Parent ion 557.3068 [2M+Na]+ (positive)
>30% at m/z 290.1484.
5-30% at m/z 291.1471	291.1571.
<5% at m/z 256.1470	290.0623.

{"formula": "C13H21N3O3", "instrument": "Bruker timsTOF Pro 2", "collision_energy": "20 eV", "ccs": "222.6"}
